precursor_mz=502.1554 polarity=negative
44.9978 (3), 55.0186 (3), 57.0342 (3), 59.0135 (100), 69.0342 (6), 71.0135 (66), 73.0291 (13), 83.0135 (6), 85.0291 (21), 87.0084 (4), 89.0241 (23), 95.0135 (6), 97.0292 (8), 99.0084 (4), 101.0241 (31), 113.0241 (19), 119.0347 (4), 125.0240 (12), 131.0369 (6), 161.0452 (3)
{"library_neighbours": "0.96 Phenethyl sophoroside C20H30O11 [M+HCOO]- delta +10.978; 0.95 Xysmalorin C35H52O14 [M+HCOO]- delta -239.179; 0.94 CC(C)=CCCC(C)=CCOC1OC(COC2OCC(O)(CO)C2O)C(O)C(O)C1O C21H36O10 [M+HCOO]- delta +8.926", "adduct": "[M+HCOO]-", "candidate_formulas": "C12H25ClF5N9S (+2.1 ppm), C16H29ClFN5O5S (+2.2 ppm), C20H27NO11 (-2.7 ppm), C14H31ClF2N3O7P (+3.4 ppm); 115 CHNOPSFCl formulas within 5 ppm", "formula": "C20H27NO11", "diagnostic_ions": "113.0241 = hexuronic-acid or hexose ring fragment, 59.0135 = acetate or sugar cross-ring ion", "np_class": "Amino acids and Peptides / Amino acid glycosides / Cyanogenic glycosides", "groups": "alcohol; nitrile; glycoside; benzene ring", "smiles": "c1(C(C#N)OC2OC(COC3OC(CO)C(O)C(O)C3O)C(O)C(O)C2O)ccccc1", "reported_from": "Prunus armeniaca, Prunus persica, Prunus domestica and 14 more", "instrument": "Orbitrap ID-X", "collision_energy": "NCE 60"}
